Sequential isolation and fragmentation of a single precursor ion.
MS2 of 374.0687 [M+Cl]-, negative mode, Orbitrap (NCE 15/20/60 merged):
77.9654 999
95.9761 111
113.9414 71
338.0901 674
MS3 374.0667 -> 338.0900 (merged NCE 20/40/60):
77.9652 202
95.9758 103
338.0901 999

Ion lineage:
C12H21ClNO8S- -(ClH)-> C12H20NO8S-
{"formula": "C12H21NO8S", "class": "Dioxolopyrans", "smiles": "CC1(C)OC2COC3(COS(N)(=O)=O)OC(C)(C)OC3C2O1", "name": "topiramate"}
